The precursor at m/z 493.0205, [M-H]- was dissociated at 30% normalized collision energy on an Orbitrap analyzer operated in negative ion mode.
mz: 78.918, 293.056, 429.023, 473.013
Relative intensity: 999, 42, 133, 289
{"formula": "C24H16BrFN2O4", "fragments": "473.013 C24H14BrN2O4-, 429.023 C23H14BrN2O2-, 293.056 C16H9N2O4-, 78.918 Br-", "neutral_losses": "FH (hydrogen fluoride) to 473.013", "smiles": "O=C(O)Cc1ccc2oc(-c3ccc(NC(=O)C=Cc4ccc(Br)cc4)c(F)c3)nc2c1"}
